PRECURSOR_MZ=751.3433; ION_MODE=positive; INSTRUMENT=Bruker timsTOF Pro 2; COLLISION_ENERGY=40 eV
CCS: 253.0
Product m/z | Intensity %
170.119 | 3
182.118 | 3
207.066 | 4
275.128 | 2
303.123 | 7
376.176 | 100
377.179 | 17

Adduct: [2M+H]+
Formula: C20H25NO6
Smiles: COc1c(C)c2c(c(O)c1CC=C(C)CCC(=O)N1CC(O)C1)C(=O)OC2
